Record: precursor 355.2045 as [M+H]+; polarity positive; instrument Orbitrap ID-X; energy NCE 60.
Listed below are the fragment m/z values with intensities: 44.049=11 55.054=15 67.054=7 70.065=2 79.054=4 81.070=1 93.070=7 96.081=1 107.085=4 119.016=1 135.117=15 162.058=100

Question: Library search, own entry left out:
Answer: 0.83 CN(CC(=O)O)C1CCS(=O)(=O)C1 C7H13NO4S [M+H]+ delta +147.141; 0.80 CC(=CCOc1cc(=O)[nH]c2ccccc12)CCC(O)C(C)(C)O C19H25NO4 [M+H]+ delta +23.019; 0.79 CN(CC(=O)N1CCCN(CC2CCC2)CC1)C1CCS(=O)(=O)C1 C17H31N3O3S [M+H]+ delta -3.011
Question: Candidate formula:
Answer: C18H30N2O3S
Question: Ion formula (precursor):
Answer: C18H31N2O3S+
Question: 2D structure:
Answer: CN(CC(=O)N(C)C1C2CC3CC(C2)CC1C3)C1CCS(=O)(=O)C1
